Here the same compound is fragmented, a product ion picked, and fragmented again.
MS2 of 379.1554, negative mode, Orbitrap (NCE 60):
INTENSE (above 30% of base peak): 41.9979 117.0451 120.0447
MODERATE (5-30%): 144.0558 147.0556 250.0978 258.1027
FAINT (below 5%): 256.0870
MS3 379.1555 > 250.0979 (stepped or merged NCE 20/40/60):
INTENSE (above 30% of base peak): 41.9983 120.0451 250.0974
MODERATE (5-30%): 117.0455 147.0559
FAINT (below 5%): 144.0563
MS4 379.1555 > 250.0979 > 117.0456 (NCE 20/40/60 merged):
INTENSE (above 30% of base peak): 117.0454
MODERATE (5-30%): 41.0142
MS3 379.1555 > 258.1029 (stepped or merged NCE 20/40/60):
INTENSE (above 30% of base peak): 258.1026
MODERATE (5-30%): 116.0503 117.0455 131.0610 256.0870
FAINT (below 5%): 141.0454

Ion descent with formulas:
C24H19N4O- -(C9H7N)-> C15H12N3O- -(C8H7NO)-> C7H5N2-
C24H19N4O- -(C7H7NO)-> C17H12N3-
{"adduct": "[M-H]-", "formula": "C24H20N4O", "smiles": "O=C(NC(Cc1c[nH]c2ccccc12)c1nc2ccccc2[nH]1)c1ccccc1"}
